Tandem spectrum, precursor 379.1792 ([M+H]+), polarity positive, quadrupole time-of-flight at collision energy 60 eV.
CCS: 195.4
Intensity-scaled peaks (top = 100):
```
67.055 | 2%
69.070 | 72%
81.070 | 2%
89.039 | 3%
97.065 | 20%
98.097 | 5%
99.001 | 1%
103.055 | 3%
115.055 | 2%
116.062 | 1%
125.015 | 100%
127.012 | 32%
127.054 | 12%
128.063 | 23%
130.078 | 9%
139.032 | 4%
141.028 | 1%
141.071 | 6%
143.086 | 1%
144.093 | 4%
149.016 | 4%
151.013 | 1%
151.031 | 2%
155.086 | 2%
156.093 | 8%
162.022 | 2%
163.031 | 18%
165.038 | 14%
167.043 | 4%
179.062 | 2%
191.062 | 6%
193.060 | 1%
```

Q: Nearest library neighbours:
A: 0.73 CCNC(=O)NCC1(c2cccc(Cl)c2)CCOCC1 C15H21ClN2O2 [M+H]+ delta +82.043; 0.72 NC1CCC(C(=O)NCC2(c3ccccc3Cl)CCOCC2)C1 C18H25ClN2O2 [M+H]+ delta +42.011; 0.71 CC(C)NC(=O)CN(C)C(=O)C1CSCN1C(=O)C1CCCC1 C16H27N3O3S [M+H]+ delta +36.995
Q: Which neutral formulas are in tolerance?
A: C20H27ClN2O3 (+2.4 ppm), C19H32Cl2O3 (-2.5 ppm), C15H27FN4O4S (-4.7 ppm), C13H21F3N8O2 (-5.4 ppm), C17H28ClF5O (-7.8 ppm); 83 CHNOPSFCl formulas within 10 ppm
Q: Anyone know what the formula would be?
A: C20H27ClN2O3
Q: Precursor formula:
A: C20H28ClN2O3+
Q: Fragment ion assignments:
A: 128.063 C10H8+, 125.015 C7H6Cl+, 69.070 C5H9+
Q: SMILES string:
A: O=C(CNC(=O)C1CCCC1)NCC1(c2ccc(Cl)cc2)CCOCC1
Q: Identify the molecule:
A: N-{[4-(4-chlorophenyl)oxan-4-yl]methyl}-2-(cyclopentylformamido)acetamide
